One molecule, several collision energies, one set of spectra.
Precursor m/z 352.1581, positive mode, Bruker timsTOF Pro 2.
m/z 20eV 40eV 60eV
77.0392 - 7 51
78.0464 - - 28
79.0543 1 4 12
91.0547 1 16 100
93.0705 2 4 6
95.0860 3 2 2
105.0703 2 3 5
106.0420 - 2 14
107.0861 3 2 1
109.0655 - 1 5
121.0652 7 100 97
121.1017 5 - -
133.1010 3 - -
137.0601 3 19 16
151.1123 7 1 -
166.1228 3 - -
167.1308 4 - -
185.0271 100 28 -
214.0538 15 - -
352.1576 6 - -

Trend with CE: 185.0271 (C8H9O3S+) dominant early, 91.0547 (C7H7+) dominant late.
ADDUCT	[M+H]+
FRAGMENTS	214.0538 C9H12NO3S+; 185.0271 C8H9O3S+; 121.0652 C8H9O+; 106.0420 C7H6O+; 91.0547 C7H7+; 79.0543 C6H7+; 78.0464 C6H6+; 77.0392 C6H5+
FORMULA	C18H25NO4S
SMILES	COc1ccc(S(=O)(=O)N2CC3(CCOCC3)C2C2CC2)c(C)c1
